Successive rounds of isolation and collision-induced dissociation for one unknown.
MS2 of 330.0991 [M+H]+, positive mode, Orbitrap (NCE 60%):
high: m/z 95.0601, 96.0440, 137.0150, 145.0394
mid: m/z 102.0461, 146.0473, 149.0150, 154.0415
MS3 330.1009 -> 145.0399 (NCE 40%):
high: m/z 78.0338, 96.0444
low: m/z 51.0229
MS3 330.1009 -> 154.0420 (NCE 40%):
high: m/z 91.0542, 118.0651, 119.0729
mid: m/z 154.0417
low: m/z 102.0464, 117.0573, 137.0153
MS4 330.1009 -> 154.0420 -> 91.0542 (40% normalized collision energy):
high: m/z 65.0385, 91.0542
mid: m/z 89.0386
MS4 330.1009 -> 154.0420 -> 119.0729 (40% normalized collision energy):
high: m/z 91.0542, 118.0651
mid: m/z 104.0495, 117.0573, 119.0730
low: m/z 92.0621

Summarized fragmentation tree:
C17H17ClN3O2+ -(C9H12ClNO)-> C8H5N2O+
C17H17ClN3O2+ -(C9H8N2O2)-> C8H9ClN+ -(CH2ClN)-> C7H7+
C17H17ClN3O2+ -(C9H8N2O2)-> C8H9ClN+ -(Cl)-> C8H9N+
So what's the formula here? C17H16ClN3O2. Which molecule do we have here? 2-{[2-(2-chlorophenyl)-2-methoxyethyl]amino}-4H-pyrido[1,2-a]pyrimidin-4-one. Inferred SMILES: COC(CNc1cc(=O)n2ccccc2n1)c1ccccc1Cl.
